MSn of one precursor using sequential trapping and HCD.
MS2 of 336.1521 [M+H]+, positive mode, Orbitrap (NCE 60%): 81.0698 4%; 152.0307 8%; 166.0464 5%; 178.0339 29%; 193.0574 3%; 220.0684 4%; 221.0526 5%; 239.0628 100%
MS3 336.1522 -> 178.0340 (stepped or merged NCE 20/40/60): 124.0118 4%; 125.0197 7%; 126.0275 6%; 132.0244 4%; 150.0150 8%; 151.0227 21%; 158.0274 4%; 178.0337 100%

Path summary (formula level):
C17H20F2N3O2+ -(C8H16NO2)-> C9H4F2N2+
{"formula": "C17H19F2N3O2", "smiles": "Cc1cc(C(=O)NCC2CCCOC2)nn1-c1ccc(F)cc1F"}
